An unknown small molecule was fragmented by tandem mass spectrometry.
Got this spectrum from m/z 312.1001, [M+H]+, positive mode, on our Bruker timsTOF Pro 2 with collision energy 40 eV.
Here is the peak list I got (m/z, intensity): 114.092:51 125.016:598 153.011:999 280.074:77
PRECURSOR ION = C15H19ClNO4+
NEUTRAL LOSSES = CH4O (methanol) to 280.074
DIAGNOSTIC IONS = 125.016 = chlorobenzyl
FORMULA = C15H18ClNO4
SMILES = COCC1(C(=O)O)CCCN1C(=O)c1cc(Cl)ccc1C
NAME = 1-(5-chloro-2-methylbenzoyl)-2-(methoxymethyl)pyrrolidine-2-carboxylic acid
